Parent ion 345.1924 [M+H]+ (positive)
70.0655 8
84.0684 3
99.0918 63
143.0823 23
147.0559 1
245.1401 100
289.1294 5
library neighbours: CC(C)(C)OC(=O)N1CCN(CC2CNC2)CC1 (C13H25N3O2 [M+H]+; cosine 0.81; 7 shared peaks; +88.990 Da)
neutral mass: 344.1848
formula: C18H24N4O3
smiles: CC(C)(C)OC(=O)N1CCN(Cc2nc3ccccc3c(=O)[nH]2)CC1
name: tert-butyl 4-[(4-oxo-3,4-dihydroquinazolin-2-yl)methyl]piperazine-1-carboxylate
instrument: Bruker timsTOF Pro 2
collision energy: stepped 20/40/60 eV
ccs: 189.6
